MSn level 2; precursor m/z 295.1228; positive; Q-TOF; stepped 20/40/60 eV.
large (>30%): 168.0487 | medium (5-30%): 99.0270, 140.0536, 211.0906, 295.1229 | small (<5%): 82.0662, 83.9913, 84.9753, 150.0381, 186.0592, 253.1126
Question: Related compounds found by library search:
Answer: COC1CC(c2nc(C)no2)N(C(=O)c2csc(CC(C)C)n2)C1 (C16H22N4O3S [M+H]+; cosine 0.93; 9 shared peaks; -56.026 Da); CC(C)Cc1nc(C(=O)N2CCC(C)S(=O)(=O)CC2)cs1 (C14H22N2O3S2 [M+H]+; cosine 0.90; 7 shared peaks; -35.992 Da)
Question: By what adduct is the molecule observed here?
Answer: [M+H]+
Question: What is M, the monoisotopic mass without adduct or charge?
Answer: 294.1150
Question: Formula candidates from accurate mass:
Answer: C13H18N4O2S (+1.6 ppm), C15H19ClN2O2 (+6.9 ppm), C6H18F3N6O2P (-8.7 ppm); 32 CHNOPSFCl formulas within 10 ppm
Question: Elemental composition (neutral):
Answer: C13H18N4O2S
Question: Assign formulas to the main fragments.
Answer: 211.0906 C10H15N2OS+, 168.0487 C8H10NOS+, 140.0536 C7H10NS+
Question: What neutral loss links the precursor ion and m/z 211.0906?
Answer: C3H4N2O
Question: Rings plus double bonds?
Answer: 7
Question: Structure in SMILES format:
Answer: Cc1nc(CN(C)C(=O)c2csc(CC(C)C)n2)no1
Question: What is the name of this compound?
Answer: N-methyl-N-[(5-methyl-1,2,4-oxadiazol-3-yl)methyl]-2-(2-methylpropyl)-1,3-thiazole-4-carboxamide
